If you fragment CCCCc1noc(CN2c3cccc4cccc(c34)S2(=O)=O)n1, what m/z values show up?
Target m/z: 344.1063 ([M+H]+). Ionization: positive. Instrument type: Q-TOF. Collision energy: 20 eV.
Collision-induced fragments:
(344.107 13%) [C17H18N3O3S+]; (220.025 6%);
(218.028 100%) [C11H8NO2S+]; (154.065 3%) [C11H8N+];
(140.095 3%) [C7H12N2O+]; (125.072 6%) [C6H9N2O+];
(111.093 15%) [C6H11N2+]; (100.076 4%);
(99.092 12%) [C5H11N2+]
CCS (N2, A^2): 175.9
